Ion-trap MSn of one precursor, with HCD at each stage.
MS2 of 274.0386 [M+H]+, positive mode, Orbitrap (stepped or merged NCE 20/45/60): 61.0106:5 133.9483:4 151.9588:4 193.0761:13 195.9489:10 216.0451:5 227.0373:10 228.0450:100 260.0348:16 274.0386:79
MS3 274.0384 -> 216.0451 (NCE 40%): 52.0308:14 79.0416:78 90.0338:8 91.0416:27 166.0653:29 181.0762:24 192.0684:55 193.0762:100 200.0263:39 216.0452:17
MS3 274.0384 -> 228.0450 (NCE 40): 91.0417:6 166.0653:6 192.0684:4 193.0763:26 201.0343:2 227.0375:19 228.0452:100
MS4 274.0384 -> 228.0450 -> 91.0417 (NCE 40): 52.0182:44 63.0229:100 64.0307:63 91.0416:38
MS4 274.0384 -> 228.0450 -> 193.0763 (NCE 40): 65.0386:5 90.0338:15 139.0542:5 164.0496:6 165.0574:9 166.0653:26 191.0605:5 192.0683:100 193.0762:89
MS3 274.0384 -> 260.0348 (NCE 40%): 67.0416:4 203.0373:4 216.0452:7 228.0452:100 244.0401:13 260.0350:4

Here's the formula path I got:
C13H9ClN3O2+ -(NO2)-> C13H9ClN2+ -(Cl)-> C13H9N2+
C13H9ClN3O2+ -(N)-> C13H9ClN2O2+
Question: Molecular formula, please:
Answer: C13H8ClN3O2
Question: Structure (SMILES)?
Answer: O=[N+]([O-])c1ccc2nc(-c3ccc(Cl)cc3)[nH]c2c1
